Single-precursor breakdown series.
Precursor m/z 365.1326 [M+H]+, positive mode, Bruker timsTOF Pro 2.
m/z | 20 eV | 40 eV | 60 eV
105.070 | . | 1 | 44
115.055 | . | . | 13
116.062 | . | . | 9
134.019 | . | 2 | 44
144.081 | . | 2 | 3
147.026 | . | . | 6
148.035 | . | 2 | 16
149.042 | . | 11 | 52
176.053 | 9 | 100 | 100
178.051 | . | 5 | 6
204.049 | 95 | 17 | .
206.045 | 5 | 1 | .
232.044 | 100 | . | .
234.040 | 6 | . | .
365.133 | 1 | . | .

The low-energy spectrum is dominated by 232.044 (C12H10NO2S+), the high-energy spectrum by 176.053 (C10H10NS+).
- Which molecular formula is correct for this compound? C21H20N2O2S
- Canonical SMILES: Cc1ccc(-c2csc(=O)n2CC(=O)N2CCCc3ccccc32)cc1
- Assigned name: 4-(4-methylphenyl)-3-[2-oxo-2-(1,2,3,4-tetrahydroquinolin-1-yl)ethyl]-2,3-dihydro-1,3-thiazol-2-one
